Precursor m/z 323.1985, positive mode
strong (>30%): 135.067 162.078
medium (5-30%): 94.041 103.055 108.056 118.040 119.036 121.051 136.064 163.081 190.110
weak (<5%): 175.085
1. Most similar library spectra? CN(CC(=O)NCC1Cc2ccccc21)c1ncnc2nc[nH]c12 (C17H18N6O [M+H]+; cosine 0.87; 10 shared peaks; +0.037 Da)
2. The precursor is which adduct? [M+H]+
3. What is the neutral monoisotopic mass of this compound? 322.1906
4. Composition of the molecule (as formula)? C18H22N6
5. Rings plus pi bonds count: 11
6. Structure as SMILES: CCn1cnc2c(N3CCN(C)CC3c3ccccc3)ncnc21
7. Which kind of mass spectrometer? Bruker timsTOF Pro 2
8. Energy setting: 60 eV
9. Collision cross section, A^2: 176.1
